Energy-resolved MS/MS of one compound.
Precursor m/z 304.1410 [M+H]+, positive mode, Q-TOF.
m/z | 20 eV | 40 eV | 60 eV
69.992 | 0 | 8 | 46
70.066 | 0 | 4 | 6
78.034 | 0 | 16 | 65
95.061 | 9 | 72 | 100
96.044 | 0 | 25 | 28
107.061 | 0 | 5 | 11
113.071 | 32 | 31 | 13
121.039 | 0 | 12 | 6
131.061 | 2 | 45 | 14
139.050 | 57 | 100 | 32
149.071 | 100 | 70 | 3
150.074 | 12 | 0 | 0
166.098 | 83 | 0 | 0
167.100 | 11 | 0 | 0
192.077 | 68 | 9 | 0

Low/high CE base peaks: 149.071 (C8H9N2O+) / 95.061 (C5H7N2+).
{"formula": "C14H17N5O3", "smiles": "Cc1nc(NC(=O)NCCC(=O)Nc2ccccn2)oc1C"}
